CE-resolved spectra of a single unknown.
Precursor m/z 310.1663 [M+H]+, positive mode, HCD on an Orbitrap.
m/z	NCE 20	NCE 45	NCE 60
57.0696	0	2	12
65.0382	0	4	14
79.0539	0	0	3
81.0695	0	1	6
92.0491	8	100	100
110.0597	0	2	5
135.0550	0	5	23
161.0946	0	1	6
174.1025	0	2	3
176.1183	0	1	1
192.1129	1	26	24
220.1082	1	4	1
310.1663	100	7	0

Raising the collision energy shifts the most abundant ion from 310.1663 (C17H20N5O+) to 92.0491 (C6H6N+).
Which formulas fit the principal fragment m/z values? 135.0550 C7H7N2O+, 92.0491 C6H6N+, 57.0696 C4H9+
Elemental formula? C17H19N5O
Inferred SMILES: CC(C)(C)c1cc(C(=O)NCc2cccnc2)nc2ccnn12
Common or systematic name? 7-TERT-BUTYL-N-[(PYRIDIN-3-YL)METHYL]PYRAZOLO[1,5-A]PYRIMIDINE-5-CARBOXAMIDE
